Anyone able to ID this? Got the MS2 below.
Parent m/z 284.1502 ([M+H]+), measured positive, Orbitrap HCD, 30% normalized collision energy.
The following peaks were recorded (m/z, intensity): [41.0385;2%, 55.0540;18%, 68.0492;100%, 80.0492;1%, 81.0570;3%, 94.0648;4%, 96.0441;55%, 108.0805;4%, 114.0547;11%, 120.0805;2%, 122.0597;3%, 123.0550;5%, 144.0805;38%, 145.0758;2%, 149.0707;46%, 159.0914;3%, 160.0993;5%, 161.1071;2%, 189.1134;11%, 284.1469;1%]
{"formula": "C15H17N5O", "smiles": "Cc1nc(Cn2cc(CN(C)c3ccccc3)nn2)co1"}
